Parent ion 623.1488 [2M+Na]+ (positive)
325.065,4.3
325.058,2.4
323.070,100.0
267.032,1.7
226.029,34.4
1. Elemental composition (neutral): C13H12N6OS
2. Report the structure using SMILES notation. n1(C)c2ccccc2n2c(SCc3nc(C)no3)nnc12
3. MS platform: Bruker timsTOF Pro 2
4. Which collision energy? 40 eV
5. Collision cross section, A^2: 229.8
